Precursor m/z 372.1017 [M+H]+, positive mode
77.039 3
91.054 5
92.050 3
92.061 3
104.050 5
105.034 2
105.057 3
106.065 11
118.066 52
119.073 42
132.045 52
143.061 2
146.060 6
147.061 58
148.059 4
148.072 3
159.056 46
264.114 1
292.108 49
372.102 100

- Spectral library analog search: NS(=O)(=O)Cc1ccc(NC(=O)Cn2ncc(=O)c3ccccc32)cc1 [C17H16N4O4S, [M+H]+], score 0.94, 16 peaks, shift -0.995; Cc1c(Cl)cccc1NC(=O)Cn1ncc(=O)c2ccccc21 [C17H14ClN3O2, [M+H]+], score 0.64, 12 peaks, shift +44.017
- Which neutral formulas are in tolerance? C8H21ClF3N7S2 (+1.0 ppm), C18H17N3O4S (+1.2 ppm), C17H19ClFNO5 (+2.3 ppm), C12H22ClN3O6S (+7.1 ppm); 123 CHNOPSFCl formulas within 10 ppm
- So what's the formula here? C18H17N3O4S
- Which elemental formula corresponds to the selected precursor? C18H18N3O4S+
- Peak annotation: 292.108 C17H14N3O2+, 159.056 C9H7N2O+, 132.045 C8H6NO+, 119.073 C8H9N+, 118.066 C8H8N+
- Compound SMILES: n1cc(=O)c2ccccc2n1CC(=O)Nc1ccc(CS(C)(=O)=O)cc1
- Which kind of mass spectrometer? Bruker timsTOF Pro 2
- Which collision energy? stepped 20/40/60 eV
- Collision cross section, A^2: 170.3
